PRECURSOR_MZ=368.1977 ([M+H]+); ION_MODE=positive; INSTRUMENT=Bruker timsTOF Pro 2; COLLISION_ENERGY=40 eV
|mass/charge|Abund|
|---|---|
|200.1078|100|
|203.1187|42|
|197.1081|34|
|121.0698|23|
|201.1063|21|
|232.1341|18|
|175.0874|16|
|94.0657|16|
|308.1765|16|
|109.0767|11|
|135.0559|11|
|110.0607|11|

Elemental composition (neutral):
C21H25N3O3
Q: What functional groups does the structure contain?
amide; methoxy; benzene ring; pyridine; piperidine
Give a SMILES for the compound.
c1ccc(NC(=O)C2CCCN(C(=O)C(OC)c3ccccc3)C2)nc1C
